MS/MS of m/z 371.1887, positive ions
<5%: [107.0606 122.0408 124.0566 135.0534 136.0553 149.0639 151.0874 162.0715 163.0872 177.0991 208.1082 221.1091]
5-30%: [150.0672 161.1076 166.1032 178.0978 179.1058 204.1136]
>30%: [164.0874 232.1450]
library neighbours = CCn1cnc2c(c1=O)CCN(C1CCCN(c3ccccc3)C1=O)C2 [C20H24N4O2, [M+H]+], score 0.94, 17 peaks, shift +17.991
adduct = [M+H]+
candidate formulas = C10H24F2N10OS (-2.5 ppm), C20H23FN4O2 (+2.5 ppm), C10H21F3N10O2 (+3.6 ppm); 65 CHNOPSFCl formulas within 10 ppm
formula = C20H23FN4O2
fragments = 204.1136 C11H14N3O+; 178.0978 C9H12N3O+; 166.1032 C10H13FN+; 164.0874 C10H11FN+; 161.1076 C10H13N2+; 124.0566 C7H7FN+; 122.0408 C7H5FN+; 107.0606 C6H7N2+
groups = lactam, tertiary amine, benzene ring, pyrimidine, aryl fluoride
smiles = CCn1cnc2c(c1=O)CCN(C1CCCN(c3cccc(F)c3)C1=O)C2
instrument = Bruker timsTOF Pro 2
collision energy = 40 eV
ccs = 192.6
